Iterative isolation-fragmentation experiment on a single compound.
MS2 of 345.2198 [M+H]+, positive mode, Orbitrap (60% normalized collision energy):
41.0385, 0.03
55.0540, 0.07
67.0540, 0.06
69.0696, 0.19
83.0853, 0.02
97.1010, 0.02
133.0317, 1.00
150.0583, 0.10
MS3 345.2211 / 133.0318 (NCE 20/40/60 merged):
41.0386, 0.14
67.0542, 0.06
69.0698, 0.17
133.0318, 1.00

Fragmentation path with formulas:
C17H33N2O3S+, minus C12H24N2O gives C5H9O2S+
Neutral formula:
C17H32N2O3S
Structural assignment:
CCCCC1CCC(CNC(=O)NCC2CCS(=O)(=O)C2)CC1
